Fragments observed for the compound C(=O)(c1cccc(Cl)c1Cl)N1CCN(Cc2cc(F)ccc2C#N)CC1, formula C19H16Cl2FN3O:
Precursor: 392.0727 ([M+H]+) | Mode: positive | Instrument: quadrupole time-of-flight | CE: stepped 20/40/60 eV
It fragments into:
strong (>30%): 172.9569 [C7H3Cl2O+] 392.0733 [C19H17Cl2FN3O+]
medium (5-30%): 108.9841 [C6H2Cl+] 144.9608 [C6H3Cl2+]
weak (<5%): 242.0134 [C11H10Cl2NO+] 349.0305 [C17H12Cl2FN2O+]
